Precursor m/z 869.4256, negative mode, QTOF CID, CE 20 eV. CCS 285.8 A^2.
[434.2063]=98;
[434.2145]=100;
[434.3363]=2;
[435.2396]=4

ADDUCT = [2M-H]-
NEUTRAL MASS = 435.2158
FORMULA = C25H29N3O4
